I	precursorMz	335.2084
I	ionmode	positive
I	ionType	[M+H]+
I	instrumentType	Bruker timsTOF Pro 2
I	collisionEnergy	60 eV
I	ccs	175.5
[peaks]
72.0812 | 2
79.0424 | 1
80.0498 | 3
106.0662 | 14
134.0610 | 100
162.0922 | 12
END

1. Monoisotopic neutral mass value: 334.2005
2. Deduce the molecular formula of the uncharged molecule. C17H26N4O3
3. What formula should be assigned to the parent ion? C17H27N4O3+
4. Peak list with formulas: 162.0922 C10H12NO+; 134.0610 C8H8NO+; 106.0662 C7H8N+; 80.0498 C5H6N+
5. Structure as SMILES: CC(C)C(N)C(=O)NCC(=O)NC1CCCOC1c1ccncc1
